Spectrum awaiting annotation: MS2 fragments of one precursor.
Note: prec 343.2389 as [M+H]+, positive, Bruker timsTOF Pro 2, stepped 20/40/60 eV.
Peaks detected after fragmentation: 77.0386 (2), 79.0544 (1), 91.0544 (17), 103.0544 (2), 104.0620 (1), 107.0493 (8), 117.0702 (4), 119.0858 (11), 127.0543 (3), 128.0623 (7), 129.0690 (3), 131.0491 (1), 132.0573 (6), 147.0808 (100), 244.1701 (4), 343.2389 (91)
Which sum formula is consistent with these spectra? C21H30N2O2. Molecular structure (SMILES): C1CN(CCc2ccc3c(c2)CCO3)CCC1CN1CCCCC1=O.
